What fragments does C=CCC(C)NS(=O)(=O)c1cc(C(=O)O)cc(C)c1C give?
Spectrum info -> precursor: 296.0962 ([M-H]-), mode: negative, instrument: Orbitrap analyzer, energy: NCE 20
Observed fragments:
No. | Ion m/z | Int.
1 | 148.0433 | 1.000
2 | 185.0482 | 0.121
3 | 252.1061 | 0.186
4 | 296.0961 | 0.505
